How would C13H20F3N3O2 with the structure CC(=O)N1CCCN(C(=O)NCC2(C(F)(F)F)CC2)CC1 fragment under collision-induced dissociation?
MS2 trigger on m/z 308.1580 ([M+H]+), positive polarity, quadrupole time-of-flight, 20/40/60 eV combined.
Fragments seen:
# TALL (30-100%)
127.0872 [C6H11N2O+] 143.1184 [C7H15N2O+]
# MEDIUM (5-30%)
84.0816 [C5H10N+] 100.0764 [C5H10NO+] 101.1081 [C5H13N2+] 169.0977 [C8H13N2O2+] 308.1588 [C13H21F3N3O2+]
# SHORT (0-5%)
99.0559 [C4H7N2O+] 99.0925 [C5H11N2+] 126.0919 [C7H12NO+]
